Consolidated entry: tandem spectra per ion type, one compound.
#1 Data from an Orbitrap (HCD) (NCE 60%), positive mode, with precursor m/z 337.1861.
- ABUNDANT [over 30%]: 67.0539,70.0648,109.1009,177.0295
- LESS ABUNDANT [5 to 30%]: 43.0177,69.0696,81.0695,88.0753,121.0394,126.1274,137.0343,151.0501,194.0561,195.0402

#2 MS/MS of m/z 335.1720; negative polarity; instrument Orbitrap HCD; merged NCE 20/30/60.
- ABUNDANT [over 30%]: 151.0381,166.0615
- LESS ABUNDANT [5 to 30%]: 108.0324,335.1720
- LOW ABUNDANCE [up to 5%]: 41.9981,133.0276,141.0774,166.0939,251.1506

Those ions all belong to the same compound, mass 336.1788 from 337.1861 as [M+H]+; 336.1793 from 335.1720 as [M-H]-.
{"formula": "C16H24N4O4", "fragments": "from the [M+H]+ precursor, 177.0295 C8H5N2O3+, 137.0343 C6H5N2O2+, 109.1009 C8H13+, 70.0648 C4H8N+, 67.0539 C5H7+", "smiles": "COc1ncc(NC(=O)NC2CC(C)(C)OC2(C)C)cc1C(N)=O"}
